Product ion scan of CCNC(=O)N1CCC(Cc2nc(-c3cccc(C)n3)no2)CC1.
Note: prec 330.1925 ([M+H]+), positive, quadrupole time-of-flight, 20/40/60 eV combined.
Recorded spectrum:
mz,intensity,formula
81.071,4,C6H9+
82.066,14,C5H8N+
92.050,14,C6H6N+
119.061,9,C7H7N2+
134.072,27,C7H8N3+
175.075,7,
214.099,12,C12H12N3O+
242.129,2,C14H16N3O+
259.156,40,C14H19N4O+
285.136,100,C15H17N4O2+
330.193,86,C17H24N5O2+
CCS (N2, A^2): 171.2
